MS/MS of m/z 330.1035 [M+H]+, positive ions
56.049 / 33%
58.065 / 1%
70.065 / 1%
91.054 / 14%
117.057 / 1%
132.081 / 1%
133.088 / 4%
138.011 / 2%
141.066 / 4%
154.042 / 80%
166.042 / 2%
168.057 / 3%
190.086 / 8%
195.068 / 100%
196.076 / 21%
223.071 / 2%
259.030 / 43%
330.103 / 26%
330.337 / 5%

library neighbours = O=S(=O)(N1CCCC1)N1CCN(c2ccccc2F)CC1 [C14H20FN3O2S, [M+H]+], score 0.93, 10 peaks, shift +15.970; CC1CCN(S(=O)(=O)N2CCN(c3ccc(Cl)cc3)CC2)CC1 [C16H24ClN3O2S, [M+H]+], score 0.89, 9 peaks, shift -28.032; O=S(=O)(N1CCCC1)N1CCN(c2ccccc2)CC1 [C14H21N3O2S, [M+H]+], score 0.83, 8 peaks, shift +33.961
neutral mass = 329.0965
candidate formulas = C14H20ClN3O2S (-0.8 ppm), C12H16FN5O3S (+1.3 ppm), C9H21Cl2N7S (+1.8 ppm), C13H9F2N9 (+4.0 ppm), C15H15N5O2S (+4.8 ppm); 30 CHNOPSFCl formulas within 5 ppm
formula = C14H20ClN3O2S
precursor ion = C14H21ClN3O2S+
neutral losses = C4H9N (pyrrolidine) to 259.030
groups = aniline nitrogen; sulfonamide; benzene ring; piperazine; pyrrolidine; aryl chloride
smiles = O=S(=O)(N1CCCC1)N1CCN(c2ccc(Cl)cc2)CC1
instrument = Orbitrap ID-X
collision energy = NCE 20/30/60 merged
